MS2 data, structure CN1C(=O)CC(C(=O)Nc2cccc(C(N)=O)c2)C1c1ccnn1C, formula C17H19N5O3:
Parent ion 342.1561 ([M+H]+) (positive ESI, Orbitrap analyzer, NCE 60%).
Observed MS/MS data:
57.0696 76 C4H9+
83.0600 13 C4H7N2+
94.0647 22 C6H8N+
98.0597 19 C5H8NO+
121.0756 100 C7H9N2+
124.0863 22 C6H10N3+
146.0232 25 C8H4NO2+
146.0597 31 C9H8NO+
147.0549 19 C8H7N2O+
149.0706 28 C8H9N2O+
174.0547 40 C10H8NO2+
